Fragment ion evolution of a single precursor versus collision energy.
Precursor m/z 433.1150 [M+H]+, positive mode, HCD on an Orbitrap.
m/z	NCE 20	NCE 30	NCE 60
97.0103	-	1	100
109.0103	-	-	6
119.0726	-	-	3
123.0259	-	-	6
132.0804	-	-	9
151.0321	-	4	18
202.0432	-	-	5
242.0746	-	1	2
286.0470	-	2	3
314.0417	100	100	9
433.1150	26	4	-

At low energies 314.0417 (C15H12N3OS2+) dominates the spectrum; 97.0103 (C5H5S+) does so at high energies.
FRAGMENTS	314.0417 C15H12N3OS2+; 97.0103 C5H5S+
FORMULA	C23H20N4OS2
NAME	2-(2,3-dihydro-1H-indol-1-yl)-2-oxoethyl4-phenyl-5-(2-thienylmethyl)-4H-1,2,4-triazol-3-ylsulfide
SMILES	O=C(CSc1nnc(Cc2cccs2)n1-c1ccccc1)N1CCc2ccccc21
